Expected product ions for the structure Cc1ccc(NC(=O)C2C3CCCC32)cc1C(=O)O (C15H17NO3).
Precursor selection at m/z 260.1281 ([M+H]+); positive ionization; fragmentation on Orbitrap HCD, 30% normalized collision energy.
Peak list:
55.054; 6 <C4H7+> | 79.054; 2 <C6H7+> | 81.070; 15 <C6H9+> | 83.085; 8 <C6H11+> | 106.065; 4 <C7H8N+> | 108.081; 10 <C7H10N+> | 109.028; 2 | 109.065; 52 <C7H9O+> | 132.044; 5 <C8H6NO+> | 134.060; 18 <C8H8NO+> | 150.055; 17 <C8H8NO2+> | 152.070; 4 <C8H10NO2+> | 178.050; 22 <C9H8NO3+> | 214.123; 14 <C14H16NO+> | 242.117; 100 <C15H16NO2+> | 260.128; 8 <C15H18NO3+>
